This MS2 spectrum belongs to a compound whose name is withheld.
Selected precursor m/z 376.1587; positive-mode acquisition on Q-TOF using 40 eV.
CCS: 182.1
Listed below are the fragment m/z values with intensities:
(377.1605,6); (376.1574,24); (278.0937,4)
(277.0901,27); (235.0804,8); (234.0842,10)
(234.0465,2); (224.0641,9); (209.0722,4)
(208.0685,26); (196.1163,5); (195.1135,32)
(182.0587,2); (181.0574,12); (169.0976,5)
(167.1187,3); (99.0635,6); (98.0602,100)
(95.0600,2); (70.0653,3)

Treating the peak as [M+H]+ leaves a neutral of 376.1587 - 1.0073 = 375.1514 Da.
Taking C18H19F2N5O2 from the 84 candidates at 10 ppm (+2.0 ppm error, RDBE 11).
Fragment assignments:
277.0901 C13H11F2N4O+, loss of C5H9NO
235.0804 C11H9F2N4+, loss of C7H11NO2
234.0842 C12H10F2N3+, loss of C6H10N2O2
208.0685 C10H8F2N3+, loss of C8H12N2O2
195.1135 C10H15N2O2+, loss of C8H5F2N3
169.0976 C8H13N2O2+, loss of C10H7F2N3
98.0602 C5H8NO+, loss of C13H12F2N4O
For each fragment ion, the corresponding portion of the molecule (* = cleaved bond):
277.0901 *C(=O)N1CCN(c2ncnc3cc(F)c(F)cc23)CC1
234.0842 *CCN(CC*)c1ncnc2cc(F)c(F)cc12
195.1135 *CCN(CC*)C(=O)C(=O)N1CCCC1
98.0602 *C(=O)N1CCCC1
Identity: 1-[4-(6,7-difluoroquinazolin-4-yl)piperazin-1-yl]-2-(pyrrolidin-1-yl)ethane-1,2-dione, C18H19F2N5O2, structure O=C(C(=O)N1CCN(c2ncnc3cc(F)c(F)cc23)CC1)N1CCCC1.
